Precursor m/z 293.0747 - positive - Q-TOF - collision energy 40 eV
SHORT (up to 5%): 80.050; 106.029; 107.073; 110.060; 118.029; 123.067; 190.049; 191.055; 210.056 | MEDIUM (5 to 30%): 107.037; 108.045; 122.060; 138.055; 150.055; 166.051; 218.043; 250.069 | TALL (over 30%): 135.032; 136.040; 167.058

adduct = [M+H]+
precursor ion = C11H12F3N2O4+
fragments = 250.069 C10H11F3NO3+; 150.055 C8H8NO2+; 138.055 C7H8NO2+; 136.040 C7H6NO2+; 135.032 C7H5NO2+
formula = C11H11F3N2O4
groups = ester; methoxy; urea; benzene ring; trifluoromethyl
smiles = COC(=O)c1ccc(NC(N)=O)c(OCC(F)(F)F)c1
